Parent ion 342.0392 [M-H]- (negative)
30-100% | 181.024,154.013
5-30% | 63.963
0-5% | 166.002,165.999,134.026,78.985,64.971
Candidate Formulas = C13H14FN3O3S2 (+1.2 ppm), C8H6F5N7O3 (+3.6 ppm), C15H9N3O7 (+7.1 ppm); 110 CHNOPSFCl formulas within 10 ppm
Formula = C13H14FN3O3S2
Fragments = 181.024 C8H6FN2S-; 154.013 C7H5FNS-; 78.985 CH3O2S-; 63.963 O2S-
Smiles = Cc1cc2sc(NC(=O)N3CCS(=O)(=O)CC3)nc2cc1F
Name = N-(5-fluoro-6-methyl-1,3-benzothiazol-2-yl)-1,1-dioxo-1lambda6-thiomorpholine-4-carboxamide
Instrument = Bruker timsTOF Pro 2
Collision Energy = 60 eV
Ccs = 178.1
